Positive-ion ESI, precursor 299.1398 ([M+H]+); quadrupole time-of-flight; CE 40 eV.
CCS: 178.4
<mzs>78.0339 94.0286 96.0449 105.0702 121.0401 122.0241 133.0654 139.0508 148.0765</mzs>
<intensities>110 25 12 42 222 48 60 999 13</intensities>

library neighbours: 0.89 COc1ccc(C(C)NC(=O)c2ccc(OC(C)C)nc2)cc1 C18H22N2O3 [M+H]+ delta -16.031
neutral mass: 298.1317
candidate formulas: C8H20FN6O3P (+2.2 ppm), C17H18N2O3 (+2.6 ppm), C14H25ClF2S (-2.8 ppm), C14H22ClF3O (+4.7 ppm), C15H15FN6 (-5.7 ppm); 33 CHNOPSFCl formulas within 10 ppm
formula: C17H18N2O3
fragments: 139.0508 C6H7N2O2+; 133.0654 C9H9O+; 122.0241 C6H4NO2+; 121.0401 C6H5N2O+; 78.0339 C5H4N+
rdbe: 10
groups: amide; benzene ring; pyridine
smiles: O(CC)c1ccc(C(=O)NC2CCOc3ccccc32)cn1
